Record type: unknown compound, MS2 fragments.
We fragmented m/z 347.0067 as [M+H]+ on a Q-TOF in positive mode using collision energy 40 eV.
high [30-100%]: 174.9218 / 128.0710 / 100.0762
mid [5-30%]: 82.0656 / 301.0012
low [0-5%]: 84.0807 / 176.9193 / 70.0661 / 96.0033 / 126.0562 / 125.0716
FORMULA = C12H15BrN2O3S
SMILES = O=C(CN1CCCC1C(=O)O)NCc1cc(Br)cs1
